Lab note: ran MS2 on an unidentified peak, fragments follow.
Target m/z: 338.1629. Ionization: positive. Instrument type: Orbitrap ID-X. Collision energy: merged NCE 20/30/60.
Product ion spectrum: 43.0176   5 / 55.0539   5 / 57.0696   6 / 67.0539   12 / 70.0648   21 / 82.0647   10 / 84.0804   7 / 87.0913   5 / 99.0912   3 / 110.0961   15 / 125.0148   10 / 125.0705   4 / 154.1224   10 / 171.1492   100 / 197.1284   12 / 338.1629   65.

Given [M+H]+, one obtains M = 338.1629 - 1.0073 = 337.1556 Da.
Accurate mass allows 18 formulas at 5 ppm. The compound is C17H24ClN3O2 (-0.2 ppm, 7 rings plus double bonds).
Breaking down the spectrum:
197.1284 C10H17N2O2+, loss of C7H8ClN
171.1492 C9H19N2O+, loss of C8H6ClNO
154.1224 C9H16NO+, loss of C8H9ClN2O
125.0148 C7H6Cl+, loss of C10H19N3O2; chlorobenzyl
110.0961 C7H12N+, loss of C10H13ClN2O2
84.0804 C5H10N+, loss of C12H15ClN2O2
82.0647 C5H8N+, loss of C12H17ClN2O2
70.0648 C4H8N+, loss of C13H17ClN2O2; pyrrolinium (proline/pyrrolidine immonium)
67.0539 C5H7+, loss of C12H18ClN3O2
What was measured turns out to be O=C(NCc1ccc(Cl)cc1)NC1CCN(C2CCOCC2)C1, i.e. C17H24ClN3O2.
